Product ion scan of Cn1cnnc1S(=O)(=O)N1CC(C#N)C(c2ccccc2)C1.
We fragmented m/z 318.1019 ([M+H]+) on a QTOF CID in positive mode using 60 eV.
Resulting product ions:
mz = 83.048, 84.056, 91.054, 102.997, 115.055, 117.070, 127.055, 128.062, 129.070, 130.066, 140.050, 142.066, 143.074, 144.081, 154.066, 156.081
intensity = 39, 78, 29, 12, 100, 10, 52, 87, 64, 11, 13, 12, 27, 18, 10, 14
